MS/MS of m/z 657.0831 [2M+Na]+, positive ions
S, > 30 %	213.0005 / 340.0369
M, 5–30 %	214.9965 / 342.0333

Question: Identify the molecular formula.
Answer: C12H13F2N3OS2
Question: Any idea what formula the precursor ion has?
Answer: C24H26F4N6NaO2S4+
Question: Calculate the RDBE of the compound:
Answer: 7
Question: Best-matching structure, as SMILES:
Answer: c1ccc(F)c(CS(=O)Cc2nsc(N(C)C)n2)c1F
Question: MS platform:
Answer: Bruker timsTOF Pro 2
Question: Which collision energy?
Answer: 20/40/60 eV combined
Question: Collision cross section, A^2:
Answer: 243.0
